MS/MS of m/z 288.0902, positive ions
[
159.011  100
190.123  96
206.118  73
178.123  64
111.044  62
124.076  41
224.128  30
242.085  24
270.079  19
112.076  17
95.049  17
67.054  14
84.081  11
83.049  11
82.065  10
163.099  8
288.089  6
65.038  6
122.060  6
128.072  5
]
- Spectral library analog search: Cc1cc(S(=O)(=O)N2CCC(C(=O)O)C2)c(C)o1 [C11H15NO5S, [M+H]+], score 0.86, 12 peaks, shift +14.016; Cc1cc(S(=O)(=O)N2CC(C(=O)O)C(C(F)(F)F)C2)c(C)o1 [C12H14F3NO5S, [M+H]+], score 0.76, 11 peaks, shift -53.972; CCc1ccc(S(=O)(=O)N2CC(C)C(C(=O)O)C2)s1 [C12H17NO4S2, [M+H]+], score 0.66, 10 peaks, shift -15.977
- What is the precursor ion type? [M+H]+
- Calc. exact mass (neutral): 287.0827
- Which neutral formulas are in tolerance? C12H17NO5S (+0.6 ppm), C8H11ClFN9 (+6.7 ppm), C16H17NS2 (+9.3 ppm); 37 CHNOPSFCl formulas within 10 ppm
- Give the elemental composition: C12H17NO5S
- Formula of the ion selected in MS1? C12H18NO5S+
- Interpreted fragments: 270.079 C12H16NO4S+; 242.085 C11H16NO3S+; 159.011 C6H7O3S+; 112.076 C6H10NO+; 111.044 C6H7O2+; 95.049 C6H7O+; 84.081 C5H10N+; 67.054 C5H7+
- Identify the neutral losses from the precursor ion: H2O (water) to 270.079; CH2O2 (formic acid (or H2O + CO)) to 242.085
- Which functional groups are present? carboxylic acid; sulfonamide; pyrrolidine; furan
- Suggested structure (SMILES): S(=O)(=O)(c1cc(C)oc1C)N1CC(C)C(C(=O)O)C1
- Which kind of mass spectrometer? Bruker timsTOF Pro 2
- CE: 20/40/60 eV combined
- CCS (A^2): 158.5
